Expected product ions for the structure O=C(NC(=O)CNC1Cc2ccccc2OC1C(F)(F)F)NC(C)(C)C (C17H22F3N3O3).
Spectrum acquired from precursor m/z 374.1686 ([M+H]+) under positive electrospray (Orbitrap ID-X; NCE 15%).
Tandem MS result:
peak_mz:374.168 rel:6 label:C17H23F3N3O3+; peak_mz:318.106 rel:12 label:C13H15F3N3O3+; peak_mz:301.080 rel:80 label:C13H12F3N2O3+; peak_mz:275.100 rel:56 label:C12H14F3N2O2+; peak_mz:230.079 rel:21 label:C11H11F3NO+; peak_mz:201.052 rel:6 label:C10H8F3O+; peak_mz:157.097 rel:5 label:C7H13N2O2+; peak_mz:101.035 rel:2 label:C3H5N2O2+; peak_mz:74.096 rel:100 label:C4H12N+; peak_mz:57.070 rel:3 label:C4H9+
